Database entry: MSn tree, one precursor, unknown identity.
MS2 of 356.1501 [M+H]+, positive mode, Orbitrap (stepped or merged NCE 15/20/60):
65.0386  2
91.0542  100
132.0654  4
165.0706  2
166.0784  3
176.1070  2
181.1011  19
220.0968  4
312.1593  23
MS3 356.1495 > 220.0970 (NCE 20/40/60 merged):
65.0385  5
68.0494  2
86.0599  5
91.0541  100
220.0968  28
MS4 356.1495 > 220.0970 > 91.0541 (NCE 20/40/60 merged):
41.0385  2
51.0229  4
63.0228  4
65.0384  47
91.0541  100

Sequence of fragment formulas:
C20H22NO5+ -(C8H8O2)-> C12H14NO3+ -(C5H7NO3)-> C7H7+
Formula	C20H21NO5
Smiles	O=C(OCc1ccccc1)C1CC(O)CN1C(=O)OCc1ccccc1
